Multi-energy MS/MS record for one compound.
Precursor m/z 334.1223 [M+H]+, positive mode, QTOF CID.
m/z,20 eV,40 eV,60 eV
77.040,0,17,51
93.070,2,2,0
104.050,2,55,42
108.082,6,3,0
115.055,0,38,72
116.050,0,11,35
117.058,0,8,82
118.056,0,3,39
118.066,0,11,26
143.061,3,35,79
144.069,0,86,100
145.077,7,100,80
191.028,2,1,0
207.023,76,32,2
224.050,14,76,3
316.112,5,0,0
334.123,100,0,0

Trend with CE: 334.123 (C16H20N3O3S+) dominant early, 144.069 (C9H8N2+) dominant late.
Question: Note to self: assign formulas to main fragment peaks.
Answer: 224.050 C9H10N3O2S+, 207.023 C9H7N2O2S+, 145.077 C9H9N2+, 144.069 C9H8N2+, 143.061 C9H7N2+, 77.040 C6H5+
Question: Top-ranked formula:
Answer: C16H19N3O3S
Question: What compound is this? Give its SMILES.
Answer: O=S(=O)(NC1CC(O)C12CCC2)c1cnn(-c2ccccc2)c1
